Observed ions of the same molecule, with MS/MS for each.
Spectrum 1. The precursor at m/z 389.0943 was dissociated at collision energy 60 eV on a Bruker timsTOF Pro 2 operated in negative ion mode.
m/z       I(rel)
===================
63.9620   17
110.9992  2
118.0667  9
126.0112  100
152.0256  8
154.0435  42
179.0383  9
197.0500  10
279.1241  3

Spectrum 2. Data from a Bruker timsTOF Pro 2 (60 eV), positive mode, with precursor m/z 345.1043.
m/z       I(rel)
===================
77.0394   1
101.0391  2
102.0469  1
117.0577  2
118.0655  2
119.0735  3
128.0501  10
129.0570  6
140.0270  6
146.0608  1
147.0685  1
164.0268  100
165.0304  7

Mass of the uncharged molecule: 344.0961 from 389.0943 as [M+HCOO]-; 344.0970 from 345.1043 as [M+H]+.
formula	C15H21ClN2O3S
fragments	from the [M+H]+ precursor, 164.0268 C9H7ClN+; 140.0270 C7H7ClN+; 129.0570 C9H7N+; 128.0501 C9H6N+
smiles	CCNc1ccc(Cl)cc1C(=O)NCC1CCS(=O)(=O)CC1
